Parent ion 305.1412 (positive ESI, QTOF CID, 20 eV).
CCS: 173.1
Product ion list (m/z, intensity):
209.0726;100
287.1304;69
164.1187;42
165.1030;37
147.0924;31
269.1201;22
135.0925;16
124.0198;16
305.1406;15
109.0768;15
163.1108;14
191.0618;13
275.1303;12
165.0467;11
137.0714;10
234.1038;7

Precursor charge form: [M+H]+. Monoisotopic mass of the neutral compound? 304.1336. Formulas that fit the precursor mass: C15H17FN4O2 (+1.2 ppm), C10H18ClFN8 (+4.0 ppm), C15H26ClO2P (-6.5 ppm), C8H22FN4O5P (+9.0 ppm); 35 CHNOPSFCl formulas within 10 ppm. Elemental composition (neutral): C15H17FN4O2. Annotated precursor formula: C15H18FN4O2+. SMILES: CCn1cc(C2OCCC2NC(=O)c2ccc(F)cn2)cn1. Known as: N-[(2R,3S)-2-(1-ethyl-1H-pyrazol-4-yl)oxolan-3-yl]-5-fluoropyridine-2-carboxamide.
